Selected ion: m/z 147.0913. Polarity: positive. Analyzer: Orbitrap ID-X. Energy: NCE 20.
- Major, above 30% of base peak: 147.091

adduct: [M+H]+
formula: C9H10N2
